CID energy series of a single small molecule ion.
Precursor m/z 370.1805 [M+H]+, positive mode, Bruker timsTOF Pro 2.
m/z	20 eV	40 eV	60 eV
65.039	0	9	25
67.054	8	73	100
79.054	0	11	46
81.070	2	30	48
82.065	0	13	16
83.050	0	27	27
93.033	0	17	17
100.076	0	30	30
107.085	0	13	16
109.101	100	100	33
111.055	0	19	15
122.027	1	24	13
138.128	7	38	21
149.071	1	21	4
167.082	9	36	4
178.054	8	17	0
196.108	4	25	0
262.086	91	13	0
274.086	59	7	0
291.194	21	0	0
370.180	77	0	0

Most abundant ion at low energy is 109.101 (C8H13+); at high energy it is 67.054 (C5H7+).
{"fragments": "291.194 C16H25N3O2+, 274.086 C10H16N3O4S+, 196.108 C9H14N3O2+, 178.054 C6H12NO3S+, 167.082 C8H11N2O2+, 149.071 C8H9N2O+, 138.128 C9H16N+, 122.027 C3H8NO2S+", "formula": "C17H27N3O4S", "smiles": "Cc1noc(C2CCC(CN(CC3CCC4CC4C3)S(C)(=O)=O)O2)n1"}
